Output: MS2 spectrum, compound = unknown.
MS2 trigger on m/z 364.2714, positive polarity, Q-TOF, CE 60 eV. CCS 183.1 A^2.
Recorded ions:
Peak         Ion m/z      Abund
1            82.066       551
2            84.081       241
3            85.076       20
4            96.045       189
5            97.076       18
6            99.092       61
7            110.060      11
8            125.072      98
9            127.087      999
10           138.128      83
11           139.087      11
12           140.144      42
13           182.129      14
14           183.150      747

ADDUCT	[M+H]+
NEUTRAL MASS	363.2634
PRECURSOR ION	C19H34N5O2+
FRAGMENTS	183.150 C10H19N2O+; 138.128 C9H16N+; 127.087 C6H11N2O+; 125.072 C6H9N2O+; 99.092 C5H11N2+; 96.045 C5H6NO+; 84.081 C5H10N+; 82.066 C5H8N+
FORMULA	C19H33N5O2
RDBE	6
GROUPS	tertiary amine, urea, piperazine, pyrrolidine
SMILES	Cc1cc(CN2CCN(C(=O)NCC3CCN(CC(C)C)C3)CC2)on1
